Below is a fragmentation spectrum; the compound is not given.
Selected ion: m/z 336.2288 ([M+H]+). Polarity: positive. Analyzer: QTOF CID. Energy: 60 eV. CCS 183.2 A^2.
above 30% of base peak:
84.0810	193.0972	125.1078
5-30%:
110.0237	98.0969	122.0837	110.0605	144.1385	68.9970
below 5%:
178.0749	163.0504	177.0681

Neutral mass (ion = [M+H]+): 336.2288 - 1.0073 = 335.2215 Da.
10 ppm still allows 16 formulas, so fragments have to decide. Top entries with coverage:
C11H29N9OS -0.2 ppm, 92%
C18H29N3O3 +1.9 ppm, 97%
C13H30ClN7O +4.4 ppm, 88%
Chosen: C18H29N3O3. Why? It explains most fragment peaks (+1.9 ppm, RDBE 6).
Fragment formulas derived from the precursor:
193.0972 C10H13N2O2+, loss of C8H17NO
178.0749 C9H10N2O2+, loss of C9H20NO
163.0504 C8H7N2O2+, loss of C10H23NO
144.1385 C8H18NO+, loss of C10H12N2O2
125.1078 C7H13N2+, loss of C11H17NO3
122.0837 C7H10N2+, loss of C11H20NO3
110.0605 C6H8NO+, loss of C12H22N2O2
98.0969 C6H12N+, loss of C12H18N2O3
84.0810 C5H10N+, loss of C13H20N2O3; tetrahydropyridinium (piperidine type)
Product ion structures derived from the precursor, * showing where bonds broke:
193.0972 *C(=O)c1c(C)nc(C(C)(C)C)[nH]c1=O
144.1385 *N1CCCC(COCC)C1
110.0605 *C(=O)N1CCCC(*)C1
98.0969 *CC1CCCN(*)C1
Our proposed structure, CCOCC1CCCN(C(=O)c2c(C)nc(C(C)(C)C)[nH]c2=O)C1, matches the formula C18H29N3O3.
